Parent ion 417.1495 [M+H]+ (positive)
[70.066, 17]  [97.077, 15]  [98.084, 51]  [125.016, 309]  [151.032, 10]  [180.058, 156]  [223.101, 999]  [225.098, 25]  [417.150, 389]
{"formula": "C21H22ClFN4O2", "fragments": "98.084 C5H10N2+", "smiles": "c1(COc2ccc(F)cc2)noc(CN2CCN(Cc3cccc(Cl)c3)CC2)n1", "instrument": "Bruker timsTOF Pro 2", "collision_energy": "20/40/60 eV combined", "ccs": "188.2"}
